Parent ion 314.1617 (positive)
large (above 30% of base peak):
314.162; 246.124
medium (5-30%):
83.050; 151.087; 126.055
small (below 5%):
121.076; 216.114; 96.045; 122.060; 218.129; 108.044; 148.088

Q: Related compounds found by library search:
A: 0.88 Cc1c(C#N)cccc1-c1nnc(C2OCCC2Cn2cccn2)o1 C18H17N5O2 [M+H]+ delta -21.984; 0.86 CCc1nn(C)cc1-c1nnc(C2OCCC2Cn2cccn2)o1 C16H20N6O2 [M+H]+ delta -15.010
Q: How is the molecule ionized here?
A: [M+H]+
Q: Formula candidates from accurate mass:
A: C16H19N5O2 (+1.8 ppm), C13H23ClF3N3 (+3.7 ppm), C11H20ClN9 (+4.5 ppm), C11H25FN3O4P (-7.2 ppm), C13H23N5O2S (-9.0 ppm); 28 CHNOPSFCl formulas within 10 ppm
Q: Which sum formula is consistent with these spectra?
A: C16H19N5O2
Q: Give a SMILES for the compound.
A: Cc1ccn(C)c1-c1nnc(C2OCCC2Cn2cccn2)o1
Q: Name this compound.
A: 2-(1,3-dimethyl-1H-pyrrol-2-yl)-5-[(2S,3S)-3-[(1H-pyrazol-1-yl)methyl]oxolan-2-yl]-1,3,4-oxadiazole
Q: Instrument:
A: Bruker timsTOF Pro 2
Q: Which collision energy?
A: 20 eV
Q: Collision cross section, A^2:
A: 174.4
